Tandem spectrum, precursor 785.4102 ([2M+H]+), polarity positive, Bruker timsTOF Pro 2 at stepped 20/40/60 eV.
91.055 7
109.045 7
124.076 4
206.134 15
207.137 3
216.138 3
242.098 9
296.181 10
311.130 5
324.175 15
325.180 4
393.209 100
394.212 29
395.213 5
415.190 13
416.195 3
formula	C23H25FN4O
precursor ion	C46H51F2N8O2+
diagnostic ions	109.045 = fluorobenzyl, 91.055 = benzyl/tropylium
smiles	O=C(c1ccc(Cn2cncn2)cc1)N(Cc1ccc(F)cc1)C1CCCCC1
name	N-cyclohexyl-N-[(4-fluorophenyl)methyl]-4-[(1H-1,2,4-triazol-1-yl)methyl]benzamide
